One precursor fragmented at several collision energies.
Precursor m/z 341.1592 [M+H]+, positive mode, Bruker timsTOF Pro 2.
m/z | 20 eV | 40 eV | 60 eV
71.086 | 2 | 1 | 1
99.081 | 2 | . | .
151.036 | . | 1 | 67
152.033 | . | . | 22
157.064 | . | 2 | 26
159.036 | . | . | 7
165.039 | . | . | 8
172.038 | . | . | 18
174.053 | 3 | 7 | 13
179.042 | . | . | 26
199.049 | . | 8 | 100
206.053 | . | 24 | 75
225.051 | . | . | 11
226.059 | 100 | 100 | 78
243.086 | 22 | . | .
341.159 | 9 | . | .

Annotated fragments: 243.086 C10H10F3N4+; 226.059 C10H7F3N3+; 174.053 C8H7F3N+; 172.038 C8H5F3N+. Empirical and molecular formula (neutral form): C16H19F3N4O. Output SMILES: CC(C)C(C)C(=O)NC(c1cccc(C(F)(F)F)c1)c1nnc[nH]1.
